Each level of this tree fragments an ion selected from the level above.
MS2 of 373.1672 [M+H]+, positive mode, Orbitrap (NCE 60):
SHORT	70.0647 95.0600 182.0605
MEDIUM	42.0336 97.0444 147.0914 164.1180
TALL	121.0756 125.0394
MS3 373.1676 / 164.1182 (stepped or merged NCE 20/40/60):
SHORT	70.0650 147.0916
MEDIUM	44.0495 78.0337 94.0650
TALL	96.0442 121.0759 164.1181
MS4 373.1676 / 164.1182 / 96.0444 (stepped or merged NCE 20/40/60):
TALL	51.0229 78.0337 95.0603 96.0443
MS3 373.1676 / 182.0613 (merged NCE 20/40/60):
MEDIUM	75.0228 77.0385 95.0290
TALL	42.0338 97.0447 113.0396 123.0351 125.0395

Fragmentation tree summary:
C19H22FN4O3+, minus C10H8FNO3 gives C9H14N3+
C19H22FN4O3+, minus C10H13N3O gives C9H9FNO2+
{"formula": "C19H21FN4O3", "smiles": "O=C(COc1ccc(F)cc1)NCC(=O)N1CCN(c2ccccn2)CC1", "name": "2-(4-FLUOROPHENOXY)-N-{2-OXO-2-[4-(PYRIDIN-2-YL)PIPERAZIN-1-YL]ETHYL}ACETAMIDE"}
